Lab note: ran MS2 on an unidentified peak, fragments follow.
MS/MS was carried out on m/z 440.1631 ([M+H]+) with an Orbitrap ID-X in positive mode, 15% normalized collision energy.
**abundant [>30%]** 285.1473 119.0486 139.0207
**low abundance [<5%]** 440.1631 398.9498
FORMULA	C23H25N3O4S
SMILES	C1CN(C(C)=O)CCN1c1oc(-c2ccccc2C)nc1S(=O)(=O)c1ccc(C)cc1
